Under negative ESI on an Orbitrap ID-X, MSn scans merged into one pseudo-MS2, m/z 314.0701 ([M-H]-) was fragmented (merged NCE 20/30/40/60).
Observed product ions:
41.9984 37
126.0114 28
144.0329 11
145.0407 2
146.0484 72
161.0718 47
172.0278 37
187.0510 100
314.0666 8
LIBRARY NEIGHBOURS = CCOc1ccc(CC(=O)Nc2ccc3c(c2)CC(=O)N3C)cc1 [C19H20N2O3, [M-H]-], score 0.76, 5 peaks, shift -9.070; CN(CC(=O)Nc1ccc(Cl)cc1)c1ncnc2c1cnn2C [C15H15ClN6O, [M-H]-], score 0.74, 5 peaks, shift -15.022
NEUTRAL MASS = 315.0775
CANDIDATE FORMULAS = C16H14ClN3O2 (-0.2 ppm), C8H18ClN5O4S (+1.8 ppm), C11H15Cl2N7 (+2.5 ppm); 24 CHNOPSFCl formulas within 5 ppm
FORMULA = C16H14ClN3O2
FRAGMENTS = 187.0510 C10H7N2O2-; 161.0718 C9H9N2O-; 41.9984 CNO-
RDBE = 11
SMILES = O=C(Nc1cccc(Cl)c1)Nc1ccc2c(c1)CC(=O)N2C
